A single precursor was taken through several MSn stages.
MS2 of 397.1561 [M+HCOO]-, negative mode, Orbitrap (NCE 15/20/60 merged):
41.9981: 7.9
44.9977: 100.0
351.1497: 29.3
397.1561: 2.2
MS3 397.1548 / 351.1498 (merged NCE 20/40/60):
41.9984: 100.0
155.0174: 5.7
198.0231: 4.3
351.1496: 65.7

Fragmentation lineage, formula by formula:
C17H25N4O5S-, minus CH2O2 gives C16H23N4O3S-
What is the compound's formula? C16H24N4O3S
SMILES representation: Cc1ccc(S(=O)(=O)N2CCC(N3CCNCC3)C2)cc1C(N)=O
